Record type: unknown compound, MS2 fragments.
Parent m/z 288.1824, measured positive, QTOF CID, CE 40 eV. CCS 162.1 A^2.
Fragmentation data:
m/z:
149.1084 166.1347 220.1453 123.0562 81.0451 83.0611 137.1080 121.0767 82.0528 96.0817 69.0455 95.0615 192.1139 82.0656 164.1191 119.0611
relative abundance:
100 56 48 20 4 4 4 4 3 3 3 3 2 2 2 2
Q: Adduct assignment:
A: [M+H]+
Q: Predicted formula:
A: C15H21N5O
Q: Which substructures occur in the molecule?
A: amide, piperidine, imidazole, pyrazole
Q: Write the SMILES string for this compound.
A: O=C(CCn1cccn1)N1CCC(Cc2ncc[nH]2)CC1
